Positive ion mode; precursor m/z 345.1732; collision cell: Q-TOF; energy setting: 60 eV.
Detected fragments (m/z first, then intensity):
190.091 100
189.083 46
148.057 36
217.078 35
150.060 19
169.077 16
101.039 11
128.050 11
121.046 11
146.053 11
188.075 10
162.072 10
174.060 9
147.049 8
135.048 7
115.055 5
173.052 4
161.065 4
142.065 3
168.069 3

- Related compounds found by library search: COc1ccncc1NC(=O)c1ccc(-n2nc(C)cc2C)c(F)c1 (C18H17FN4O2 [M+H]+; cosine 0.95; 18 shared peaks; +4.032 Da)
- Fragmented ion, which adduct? [M+H]+
- Give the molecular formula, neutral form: C18H21FN4O2
- 2D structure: c1cc(C(=O)N2CCNC(=O)C2(C)C)cc(F)c1-n1nc(C)cc1C
